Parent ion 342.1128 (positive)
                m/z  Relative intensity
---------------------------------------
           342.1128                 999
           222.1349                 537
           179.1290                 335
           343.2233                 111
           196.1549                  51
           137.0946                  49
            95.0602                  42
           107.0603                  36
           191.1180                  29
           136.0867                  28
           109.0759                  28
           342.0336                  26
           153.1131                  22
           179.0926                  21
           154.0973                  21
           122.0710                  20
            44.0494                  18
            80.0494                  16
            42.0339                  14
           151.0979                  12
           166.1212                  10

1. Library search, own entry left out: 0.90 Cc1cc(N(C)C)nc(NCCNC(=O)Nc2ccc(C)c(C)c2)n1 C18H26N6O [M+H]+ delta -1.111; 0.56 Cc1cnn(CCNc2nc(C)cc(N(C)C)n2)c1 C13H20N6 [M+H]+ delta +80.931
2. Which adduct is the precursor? [M+Na]+
3. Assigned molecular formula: C17H21NO3S
4. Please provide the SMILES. CC(O)c1ccc(C2(CNC(=O)c3ccco3)CCCC2)s1
5. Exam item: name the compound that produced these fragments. N-((1-(5-(1-hydroxyethyl)thiophen-2-yl)cyclopentyl)methyl)furan-2-carboxamide
6. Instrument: Orbitrap ID-X, MSn scans merged into one pseudo-MS2
7. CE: merged NCE 20/40/45/60
